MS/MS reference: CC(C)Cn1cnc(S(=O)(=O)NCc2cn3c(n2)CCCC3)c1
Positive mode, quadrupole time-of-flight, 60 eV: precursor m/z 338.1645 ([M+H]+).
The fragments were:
93.0538(4); 94.0530(9) = C5H6N2+; 107.0608(9) = C6H7N2+; 108.0811(5) = C7H10N+; 118.0654(5) = C8H8N+; 120.0686(11) = C7H8N2+; 135.0922(100) = C8H11N2+
